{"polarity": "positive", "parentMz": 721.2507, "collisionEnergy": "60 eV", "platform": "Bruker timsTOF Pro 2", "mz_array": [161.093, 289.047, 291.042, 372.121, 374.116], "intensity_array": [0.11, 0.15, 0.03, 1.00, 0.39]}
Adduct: [2M+Na]+
Neutral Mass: 349.1306
Formula: C16H20ClN5O2
